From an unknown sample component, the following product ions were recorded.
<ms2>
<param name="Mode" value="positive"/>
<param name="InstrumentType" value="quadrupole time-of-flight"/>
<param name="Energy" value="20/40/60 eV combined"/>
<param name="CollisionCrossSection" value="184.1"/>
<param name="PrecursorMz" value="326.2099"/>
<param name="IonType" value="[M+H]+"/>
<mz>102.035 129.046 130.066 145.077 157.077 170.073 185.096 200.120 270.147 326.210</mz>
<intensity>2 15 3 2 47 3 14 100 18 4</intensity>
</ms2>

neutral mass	325.2015
precursor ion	C17H24N7+
neutral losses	C4H8 (butene) to 270.147
formula	C17H23N7
rdbe	10
smiles	N#Cc1ccccc1N1CCN(Cc2nnnn2C(C)(C)C)CC1
